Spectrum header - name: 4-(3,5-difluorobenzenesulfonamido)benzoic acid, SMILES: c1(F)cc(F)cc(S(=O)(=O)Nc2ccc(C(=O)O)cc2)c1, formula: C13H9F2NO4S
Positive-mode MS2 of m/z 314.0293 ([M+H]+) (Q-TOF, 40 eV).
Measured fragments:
# Large
108.045 / 137.047 / 119.037 / 136.040 / 92.050 / 91.042
# Medium
120.046 / 81.034
